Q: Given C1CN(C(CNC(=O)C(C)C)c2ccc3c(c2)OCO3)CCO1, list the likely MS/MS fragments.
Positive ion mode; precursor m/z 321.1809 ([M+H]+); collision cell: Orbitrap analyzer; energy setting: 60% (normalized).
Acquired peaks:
41.0384 [9] / 43.0541 [11] / 71.0488 [4] / 106.0648 [37] /
134.0598 [41] / 164.0706 [100]
